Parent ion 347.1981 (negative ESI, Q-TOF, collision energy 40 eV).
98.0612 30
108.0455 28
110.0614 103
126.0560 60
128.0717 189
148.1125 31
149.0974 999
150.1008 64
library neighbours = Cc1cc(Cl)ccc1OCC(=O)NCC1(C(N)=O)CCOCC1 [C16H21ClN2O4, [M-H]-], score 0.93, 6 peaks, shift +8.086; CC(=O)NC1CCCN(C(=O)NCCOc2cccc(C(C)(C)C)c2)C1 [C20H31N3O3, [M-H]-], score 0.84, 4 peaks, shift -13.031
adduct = [M-H]-
formula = C19H28N2O4
fragments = 149.0974 C10H13O-, 148.1125 C10H14N-, 128.0717 C6H10NO2-, 126.0560 C6H8NO2-, 110.0614 C6H8NO-
smiles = CCC(C)c1ccccc1OCC(=O)NCC1(C(N)=O)CCOCC1
